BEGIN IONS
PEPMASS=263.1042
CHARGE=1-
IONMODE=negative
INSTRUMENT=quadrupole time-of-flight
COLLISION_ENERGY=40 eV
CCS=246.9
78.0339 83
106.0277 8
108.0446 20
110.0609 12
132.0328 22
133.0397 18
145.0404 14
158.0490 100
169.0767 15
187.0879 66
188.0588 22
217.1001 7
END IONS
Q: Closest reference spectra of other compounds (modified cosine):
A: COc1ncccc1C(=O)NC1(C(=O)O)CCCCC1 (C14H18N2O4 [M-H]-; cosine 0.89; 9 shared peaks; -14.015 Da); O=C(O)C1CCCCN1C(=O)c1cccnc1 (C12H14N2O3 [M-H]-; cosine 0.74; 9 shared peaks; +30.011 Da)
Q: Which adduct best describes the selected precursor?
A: [M-H]-
Q: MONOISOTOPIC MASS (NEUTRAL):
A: 264.1110
Q: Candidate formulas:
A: C13H16N2O4 (+1.8 ppm), C10H17FN2O5 (-2.5 ppm), C16H15F3 (-4.2 ppm); 17 CHNOPSFCl formulas within 10 ppm
Q: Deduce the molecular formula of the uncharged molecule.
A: C13H16N2O4
Q: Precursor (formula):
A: C13H15N2O4-
Q: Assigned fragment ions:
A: 187.0879 C11H11N2O-, 158.0490 C9H6N2O-, 78.0339 C5H4N-
Q: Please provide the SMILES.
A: COc1ncccc1C(=O)NC1(C(=O)O)CCCC1
